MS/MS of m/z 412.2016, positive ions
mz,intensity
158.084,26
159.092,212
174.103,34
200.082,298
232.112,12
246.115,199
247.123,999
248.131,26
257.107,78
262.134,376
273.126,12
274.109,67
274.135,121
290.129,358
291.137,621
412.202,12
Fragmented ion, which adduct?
[M+H]+
Which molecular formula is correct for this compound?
C26H25N3O2
Q: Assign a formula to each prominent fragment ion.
290.129 C18H16N3O+; 262.134 C17H16N3+; 247.123 C17H15N2+; 200.082 C11H10N3O+; 159.092 C10H11N2+
So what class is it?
Organoheterocyclic compounds > Quinolines and derivatives > Aminoquinolines and derivatives
Groups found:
amide, benzene ring, pyridine
Proposed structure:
Nc1cc(C)nc2ccc(NC(=O)c3ccccc3COc3ccc(CC)cc3)cc12
MS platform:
Orbitrap ID-X
Which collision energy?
NCE 45
